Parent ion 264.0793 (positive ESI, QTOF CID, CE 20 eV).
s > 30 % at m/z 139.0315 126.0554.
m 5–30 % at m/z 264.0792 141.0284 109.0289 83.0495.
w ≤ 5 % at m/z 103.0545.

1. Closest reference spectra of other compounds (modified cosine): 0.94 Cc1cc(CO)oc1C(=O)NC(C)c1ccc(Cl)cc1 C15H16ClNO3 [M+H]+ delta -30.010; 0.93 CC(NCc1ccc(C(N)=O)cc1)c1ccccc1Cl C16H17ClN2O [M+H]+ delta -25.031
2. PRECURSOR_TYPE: [M+H]+
3. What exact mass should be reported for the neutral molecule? 263.0713
4. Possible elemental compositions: C10H15FNO4P (-0.9 ppm), C6H16Cl2FN5O (+1.6 ppm), C14H14ClNO2 (+2.7 ppm), C7H16F2NO5P (-5.3 ppm), C9H11F6NO (-9.4 ppm); 31 CHNOPSFCl formulas within 10 ppm
5. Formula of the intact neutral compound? C14H14ClNO2
6. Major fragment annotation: 139.0315 C8H8Cl+; 126.0554 C6H8NO2+; 109.0289 C6H5O2+
7. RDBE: 8
8. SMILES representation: Cc1occc1C(=O)NC(C)c1cccc(Cl)c1
9. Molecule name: N-[1-(3-chlorophenyl)ethyl]-2-methylfuran-3-carboxamide
